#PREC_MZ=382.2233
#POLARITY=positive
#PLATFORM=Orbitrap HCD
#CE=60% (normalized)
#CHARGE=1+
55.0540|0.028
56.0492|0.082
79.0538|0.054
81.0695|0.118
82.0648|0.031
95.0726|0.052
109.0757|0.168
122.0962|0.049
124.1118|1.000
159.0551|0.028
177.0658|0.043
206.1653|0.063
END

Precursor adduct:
[M+H]+
What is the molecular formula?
C21H27N5O2
Q: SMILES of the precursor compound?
c1(=O)c2ccc(OC)cc2ncn1CC1CCN(CCn2cc(C)cn2)CC1
